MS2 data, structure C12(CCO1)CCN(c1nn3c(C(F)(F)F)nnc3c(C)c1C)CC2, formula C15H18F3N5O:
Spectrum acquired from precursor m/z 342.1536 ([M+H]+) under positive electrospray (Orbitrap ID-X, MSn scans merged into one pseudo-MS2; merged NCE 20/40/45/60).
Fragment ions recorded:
41.0386,89 <C3H5+> | 42.0338,97 <C2H4N+> | 53.0385,95 <C4H5+> | 56.0492,200 <C3H6N+> | 65.0385,123 <C5H5+> | 67.0541,108 <C5H7+> | 79.0540,71 <C6H7+> | 80.0493,62 <C5H6N+> | 96.0806,639 <C6H10N+> | 105.0697,57 | 108.0805,56 <C7H10N+> | 119.0603,65 | 145.1009,186 | 166.0837,102 | 194.0783,92 | 224.0742,674 <C9H8F2N5+> | 242.0848,123 | 244.0805,1000 <C9H9F3N5+> | 312.1431,585 <C14H17F3N5+> | 342.1530,635 <C15H19F3N5O+>
